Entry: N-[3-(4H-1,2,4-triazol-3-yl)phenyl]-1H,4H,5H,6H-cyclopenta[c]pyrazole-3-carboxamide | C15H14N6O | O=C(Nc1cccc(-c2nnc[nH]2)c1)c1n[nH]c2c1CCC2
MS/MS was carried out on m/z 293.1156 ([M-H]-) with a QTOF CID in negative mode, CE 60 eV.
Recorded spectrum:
| mz | Abundance |
| :--- | :--- |
| 105.046 | 0.10 |
| 107.062 | 0.20 |
| 115.029 | 0.14 |
| 130.054 | 0.03 |
| 131.061 | 0.16 |
| 132.056 | 0.03 |
| 142.041 | 0.15 |
| 156.032 | 0.08 |
| 157.042 | 0.06 |
| 159.068 | 1.00 |
| 185.047 | 0.46 |
| 220.062 | 0.03 |
Ion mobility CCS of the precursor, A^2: 172.8
